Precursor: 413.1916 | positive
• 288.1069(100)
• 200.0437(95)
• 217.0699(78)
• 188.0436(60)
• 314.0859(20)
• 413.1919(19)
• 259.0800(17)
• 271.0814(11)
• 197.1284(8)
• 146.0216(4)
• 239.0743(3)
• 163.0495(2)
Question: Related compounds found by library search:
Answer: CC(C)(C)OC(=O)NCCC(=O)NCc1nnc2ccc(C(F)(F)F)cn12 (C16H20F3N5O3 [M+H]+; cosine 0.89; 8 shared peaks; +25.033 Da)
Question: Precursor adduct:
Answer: [M+H]+
Question: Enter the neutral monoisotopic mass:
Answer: 412.1835
Question: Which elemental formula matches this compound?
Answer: C18H23F3N6O2
Question: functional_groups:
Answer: amide; urea; pyridine; trifluoromethyl
Question: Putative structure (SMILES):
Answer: O=C(CCNC(=O)NC1CCCCC1)NCc1nnc2ccc(C(F)(F)F)cn12
Question: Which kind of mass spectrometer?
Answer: Bruker timsTOF Pro 2
Question: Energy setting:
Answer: 20/40/60 eV combined
Question: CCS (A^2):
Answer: 196.8
